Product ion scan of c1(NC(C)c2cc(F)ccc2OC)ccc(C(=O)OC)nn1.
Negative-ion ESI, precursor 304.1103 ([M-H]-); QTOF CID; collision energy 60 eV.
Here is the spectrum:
92.013 <10>
95.031 <100>
111.027 <9>
114.034 <6>
136.020 <96>
161.040 <5>
162.034 <39>
168.048 <6>
CCS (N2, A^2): 173.9
